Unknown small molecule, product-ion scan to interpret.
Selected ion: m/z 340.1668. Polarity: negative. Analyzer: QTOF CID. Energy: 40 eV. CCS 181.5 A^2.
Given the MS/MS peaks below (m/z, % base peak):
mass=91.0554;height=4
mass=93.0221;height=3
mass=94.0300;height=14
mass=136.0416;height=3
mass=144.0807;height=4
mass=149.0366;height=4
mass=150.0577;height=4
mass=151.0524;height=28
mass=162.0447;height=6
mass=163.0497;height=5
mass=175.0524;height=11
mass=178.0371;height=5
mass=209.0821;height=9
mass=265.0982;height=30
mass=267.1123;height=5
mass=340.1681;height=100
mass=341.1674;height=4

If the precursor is [M-H]-, then M = 340.1668 + 1.0073 = 341.1741 Da.
Filtering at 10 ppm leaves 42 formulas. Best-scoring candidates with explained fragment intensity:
C19H23N3O3 +0.4 ppm, 94%
C14H24ClN7O +2.9 ppm, 88%
C13H24N7O2P +3.4 ppm, 95%
C12H20FN9O2 +4.9 ppm, 94%
Coverage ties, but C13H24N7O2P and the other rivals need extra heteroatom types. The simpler C19H23N3O3 is right (+0.4 ppm; RDBE 10).
Interpretation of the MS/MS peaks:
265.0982 C16H13N2O2-, loss of C3H9NO
175.0524 C9H7N2O2-, loss of C10H15NO
162.0447 C8H6N2O2-, loss of C11H16NO
151.0524 C7H7N2O2-, loss of C12H15NO
150.0577 C8H8NO2-, loss of C11H14N2O
149.0366 C7H5N2O2-, loss of C12H17NO
144.0807 C10H10N-, loss of C9H12N2O3
94.0300 C5H4NO-, loss of C14H18N2O2
91.0554 C7H7-, loss of C12H15N3O3
Structure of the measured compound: N-methyl-N-{[(2S,3S)-4-methyl-3-phenylmorpholin-2-yl]methyl}-2-oxo-1,2-dihydropyridine-4-carboxamide, C19H23N3O3, CN(CC1OCCN(C)C1c1ccccc1)C(=O)c1cc[nH]c(=O)c1.
Remember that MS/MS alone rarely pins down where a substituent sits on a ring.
